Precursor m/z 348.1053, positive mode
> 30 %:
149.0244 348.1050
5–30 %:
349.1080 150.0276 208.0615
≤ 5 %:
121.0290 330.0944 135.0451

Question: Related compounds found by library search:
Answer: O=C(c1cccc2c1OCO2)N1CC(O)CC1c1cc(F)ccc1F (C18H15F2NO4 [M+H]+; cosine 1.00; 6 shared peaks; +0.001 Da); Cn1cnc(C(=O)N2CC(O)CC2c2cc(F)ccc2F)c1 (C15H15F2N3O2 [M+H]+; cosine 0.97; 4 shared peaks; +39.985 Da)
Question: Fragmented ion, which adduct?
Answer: [M+H]+
Question: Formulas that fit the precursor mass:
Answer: C18H15F2NO4 (+3.2 ppm), C18H18FNO3S (-3.2 ppm), C11H12F3N7O3 (+7.6 ppm), C9H19ClFN5O6 (-8.0 ppm), C12H20ClF2NO6 (+9.5 ppm); 87 CHNOPSFCl formulas within 10 ppm
Question: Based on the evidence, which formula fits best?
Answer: C18H15F2NO4
Question: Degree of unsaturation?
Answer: 11
Question: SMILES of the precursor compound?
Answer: O=C(c1cccc2c1OCO2)N1CC(O)CC1c1ccc(F)c(F)c1
Question: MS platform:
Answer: Bruker timsTOF Pro 2
Question: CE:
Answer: stepped 20/40/60 eV
Question: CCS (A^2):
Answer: 177.1
